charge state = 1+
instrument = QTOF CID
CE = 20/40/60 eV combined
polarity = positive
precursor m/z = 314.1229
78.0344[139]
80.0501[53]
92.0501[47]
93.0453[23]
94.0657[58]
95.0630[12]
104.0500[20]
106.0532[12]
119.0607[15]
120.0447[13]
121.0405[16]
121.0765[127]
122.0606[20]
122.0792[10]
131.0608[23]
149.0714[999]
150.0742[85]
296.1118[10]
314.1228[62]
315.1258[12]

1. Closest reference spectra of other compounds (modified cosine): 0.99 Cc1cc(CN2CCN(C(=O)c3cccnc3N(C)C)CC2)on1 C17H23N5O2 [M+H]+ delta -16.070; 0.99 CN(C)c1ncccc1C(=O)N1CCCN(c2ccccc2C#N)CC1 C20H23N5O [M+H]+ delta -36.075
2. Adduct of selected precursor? [M+H]+
3. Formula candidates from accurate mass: C13H14F3N5O (+1.8 ppm), C11H19N7S2 (+4.1 ppm), C9H21FN5O2PS (+5.9 ppm), C18H19NO2S (+6.3 ppm), C12H16FN5O4 (-9.6 ppm); 37 CHNOPSFCl formulas within 10 ppm
4. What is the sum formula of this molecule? C13H14F3N5O
5. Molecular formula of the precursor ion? C13H15F3N5O+
6. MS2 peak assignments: 149.0714 C8H9N2O+, 121.0765 C7H9N2+, 78.0344 C5H4N+
7. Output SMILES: CN(C)c1ncccc1C(=O)Nc1cnn(CC(F)(F)F)c1
